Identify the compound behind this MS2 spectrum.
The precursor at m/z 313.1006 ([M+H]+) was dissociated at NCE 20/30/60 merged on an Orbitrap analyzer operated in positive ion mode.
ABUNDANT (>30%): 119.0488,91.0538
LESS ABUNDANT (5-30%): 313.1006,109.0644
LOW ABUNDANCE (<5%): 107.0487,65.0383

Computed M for [M+H]+: 313.1006 - 1.0073 = 312.0933
formula_candidates=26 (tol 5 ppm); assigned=C17H16N2O2S; error=+0.2 ppm; rdbe=11
Explained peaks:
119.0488 C8H7O+, loss of C9H10N2OS
91.0538 C7H7+, loss of C10H10N2O2S
Cleaved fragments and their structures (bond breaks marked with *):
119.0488 *C(=O)c1ccccc1C
91.0538 *c1ccccc1C
Compound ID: N-(6-ethoxy-1,3-benzothiazol-2-yl)-2-methylbenzamide; molecular formula C17H16N2O2S; SMILES CCOc1ccc2nc(NC(=O)c3ccccc3C)sc2c1
